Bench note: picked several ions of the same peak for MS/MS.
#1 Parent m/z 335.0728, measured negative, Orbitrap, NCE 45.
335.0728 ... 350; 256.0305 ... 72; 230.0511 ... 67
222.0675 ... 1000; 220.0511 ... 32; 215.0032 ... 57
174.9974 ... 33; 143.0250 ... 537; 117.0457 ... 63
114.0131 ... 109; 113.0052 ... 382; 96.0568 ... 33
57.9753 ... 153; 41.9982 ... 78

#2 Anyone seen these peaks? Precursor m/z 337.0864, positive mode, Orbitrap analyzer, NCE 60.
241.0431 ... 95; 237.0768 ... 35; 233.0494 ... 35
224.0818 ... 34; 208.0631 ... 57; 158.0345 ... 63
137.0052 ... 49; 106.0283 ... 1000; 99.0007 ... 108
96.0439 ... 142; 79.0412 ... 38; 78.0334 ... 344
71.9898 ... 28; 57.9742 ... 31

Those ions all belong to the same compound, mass 336.0801 from 335.0728 as [M-H]-; 336.0791 from 337.0864 as [M+H]+.
Question: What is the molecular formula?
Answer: C16H12N6OS
Question: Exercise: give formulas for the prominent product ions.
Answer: from the [M+H]+ precursor, 106.0283 C6H4NO+, 79.0412 C5H5N+, 78.0334 C5H4N+
Question: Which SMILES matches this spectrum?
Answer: Cc1nnc2sc(-c3cccc(NC(=O)c4cccnc4)c3)nn12
Question: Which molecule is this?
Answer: N-[3-(3-methyl[1,2,4]triazolo[3,4-b][1,3,4]thiadiazol-6-yl)phenyl]nicotinamide
